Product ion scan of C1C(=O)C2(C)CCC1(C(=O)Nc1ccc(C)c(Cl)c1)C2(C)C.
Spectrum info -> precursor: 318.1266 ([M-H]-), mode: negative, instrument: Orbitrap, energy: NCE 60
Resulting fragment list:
109.065 | 5 = C7H9O-
111.081 | 5 = C7H11O-
140.026 | 100 = C7H7ClN-
149.060 | 4 = C9H9O2-
149.096 | 14 = C10H13O-
151.112 | 38 = C10H15O-
177.091 | 3 = C11H13O2-
318.125 | 17 = C18H21ClNO2-
